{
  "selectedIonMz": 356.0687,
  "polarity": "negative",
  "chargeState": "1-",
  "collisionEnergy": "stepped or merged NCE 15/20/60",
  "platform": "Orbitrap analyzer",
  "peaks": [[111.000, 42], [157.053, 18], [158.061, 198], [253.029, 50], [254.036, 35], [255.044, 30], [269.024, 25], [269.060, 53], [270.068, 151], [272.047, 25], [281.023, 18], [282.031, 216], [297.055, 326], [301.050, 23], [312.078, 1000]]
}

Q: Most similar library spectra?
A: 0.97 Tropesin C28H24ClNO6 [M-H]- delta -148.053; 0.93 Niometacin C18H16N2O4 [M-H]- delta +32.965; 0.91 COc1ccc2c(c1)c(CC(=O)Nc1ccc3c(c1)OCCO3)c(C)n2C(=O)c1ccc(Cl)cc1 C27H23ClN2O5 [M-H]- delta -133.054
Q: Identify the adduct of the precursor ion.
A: [M-H]-
Q: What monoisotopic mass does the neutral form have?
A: 357.0768
Q: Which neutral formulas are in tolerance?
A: C18H16NO5P (-1.8 ppm), C12H13ClFN7O3 (+2.1 ppm), C19H16ClNO4 (-2.3 ppm); 60 CHNOPSFCl formulas within 5 ppm
Q: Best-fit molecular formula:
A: C19H16ClNO4
Q: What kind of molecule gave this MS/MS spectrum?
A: Indoles and derivatives / Benzoylindoles
Q: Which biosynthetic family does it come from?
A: Alkaloids; Tryptophan alkaloids; Carboline alkaloids
Q: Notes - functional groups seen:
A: carboxylic acid, methoxy, benzene ring, indole, aryl chloride
Q: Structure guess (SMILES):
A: COc1ccc2c(c1)c(CC(=O)O)c(C)n2C(=O)c1ccc(Cl)cc1
Q: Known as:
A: indomethacin
